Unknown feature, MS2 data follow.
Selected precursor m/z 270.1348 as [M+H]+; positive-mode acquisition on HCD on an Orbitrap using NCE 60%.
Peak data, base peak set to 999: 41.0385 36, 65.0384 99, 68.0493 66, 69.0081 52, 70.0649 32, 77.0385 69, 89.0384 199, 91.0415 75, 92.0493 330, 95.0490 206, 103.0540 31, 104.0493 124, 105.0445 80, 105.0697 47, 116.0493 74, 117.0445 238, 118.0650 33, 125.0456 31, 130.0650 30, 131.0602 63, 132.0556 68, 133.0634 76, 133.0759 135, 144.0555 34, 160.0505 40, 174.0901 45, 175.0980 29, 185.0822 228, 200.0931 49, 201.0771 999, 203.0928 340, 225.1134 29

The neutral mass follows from [M+H]+ as 270.1348 - 1.0073 = 269.1275 Da.
5 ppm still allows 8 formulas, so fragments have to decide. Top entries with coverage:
C14H15N5O -0.5 ppm, 100%
C6H17ClFN9 -1.6 ppm, 69%
C13H19NO5 +4.5 ppm, 34%
C11H16FN5O2 -4.8 ppm, 57%
m/z 225.1134 cannot arise from C6H17ClFN9, but from C14H15N5O it is readily C13H13N4+.
Of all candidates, C14H15N5O explains the product ions best (-0.5 ppm, RDBE 10).
Annotated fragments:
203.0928 C10H11N4O+, loss of C4H5N
201.0771 C10H9N4O+, loss of C4H7N
185.0822 C10H9N4+, loss of C4H7NO
174.0901 C9H10N4+, loss of C5H6NO
77.0385 C6H5+, loss of C8H11N5O; phenyl
68.0493 C4H6N+, loss of C10H10N4O
41.0385 C3H5+, loss of C11H11N5O
We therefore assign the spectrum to Cc1nc(NC(=O)C(C)(C)C#N)nn1-c1ccccc1, a compound of formula C14H15N5O.
